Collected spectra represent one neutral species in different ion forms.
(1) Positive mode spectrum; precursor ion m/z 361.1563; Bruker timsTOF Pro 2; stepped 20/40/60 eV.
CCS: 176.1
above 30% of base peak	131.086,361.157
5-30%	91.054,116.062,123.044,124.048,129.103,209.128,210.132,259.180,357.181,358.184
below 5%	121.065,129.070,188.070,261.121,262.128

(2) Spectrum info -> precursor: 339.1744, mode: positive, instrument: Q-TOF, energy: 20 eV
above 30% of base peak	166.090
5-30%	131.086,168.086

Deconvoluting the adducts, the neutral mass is 338.1671 from 361.1563 as [M+Na]+, 338.1671 from 339.1744 as [M+H]+.
Assigned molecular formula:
C17H26N2O3S
Exercise: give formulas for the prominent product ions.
from the [M+Na]+ precursor, 259.180 C16H23N2O+, 131.086 C10H11+, 129.103 C6H13N2O+, 116.062 C9H8+, 91.054 C7H7+
Molecular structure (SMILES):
CCN(C(=O)NCc1ccc2c(c1)CCC2)C(C)CS(C)(=O)=O
Exam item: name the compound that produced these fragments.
1-[(2,3-dihydro-1H-inden-5-yl)methyl]-3-ethyl-3-(1-methanesulfonylpropan-2-yl)urea
